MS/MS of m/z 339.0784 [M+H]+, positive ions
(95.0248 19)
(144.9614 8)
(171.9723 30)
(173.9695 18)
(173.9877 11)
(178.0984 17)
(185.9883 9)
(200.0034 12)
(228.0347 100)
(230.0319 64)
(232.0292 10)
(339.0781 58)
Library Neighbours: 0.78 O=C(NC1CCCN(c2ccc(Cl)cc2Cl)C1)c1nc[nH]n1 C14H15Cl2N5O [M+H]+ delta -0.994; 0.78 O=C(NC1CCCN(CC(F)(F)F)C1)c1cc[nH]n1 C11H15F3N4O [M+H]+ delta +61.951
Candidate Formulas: C12H16ClF5O3 (+0.9 ppm), C15H16Cl2N4O (+3.0 ppm), C13H20ClO6P (+7.5 ppm); 114 CHNOPSFCl formulas within 10 ppm
Formula: C15H16Cl2N4O
Precursor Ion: C15H17Cl2N4O+
Smiles: O=C(NC1CCCN(c2ccc(Cl)cc2Cl)C1)c1cc[nH]n1
Instrument: Bruker timsTOF Pro 2
Collision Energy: 20/40/60 eV combined
Ccs: 174.0
